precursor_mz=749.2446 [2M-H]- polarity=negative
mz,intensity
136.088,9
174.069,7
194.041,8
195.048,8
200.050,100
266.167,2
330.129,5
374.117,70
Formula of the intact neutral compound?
C18H21N3O4S
Which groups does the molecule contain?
carboxylic acid, sulfonamide, benzene ring, pyrazole
Structure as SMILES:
Cn1cc(NS(=O)(=O)c2cc(C(=O)O)cc3c2CCCC3)c(C2CC2)n1
Give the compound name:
4-[(3-cyclopropyl-1-methyl-1H-pyrazol-4-yl)sulfamoyl]-5,6,7,8-tetrahydronaphthalene-2-carboxylic acid
MS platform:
Bruker timsTOF Pro 2
Energy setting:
60 eV
CCS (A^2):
262.7
